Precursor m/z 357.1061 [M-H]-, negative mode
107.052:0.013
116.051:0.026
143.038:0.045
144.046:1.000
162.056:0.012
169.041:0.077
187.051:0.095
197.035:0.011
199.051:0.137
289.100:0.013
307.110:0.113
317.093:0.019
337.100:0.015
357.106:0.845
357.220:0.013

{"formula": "C19H16F2N2O3", "name": "N-{2-[2-(difluoromethoxy)phenyl]ethyl}-1-oxo-1,2-dihydroisoquinoline-4-carboxamide", "smiles": "O=C(NCCc1ccccc1OC(F)F)c1c[nH]c(=O)c2ccccc12", "instrument": "Bruker timsTOF Pro 2", "collision_energy": "20/40/60 eV combined", "ccs": "179.4"}
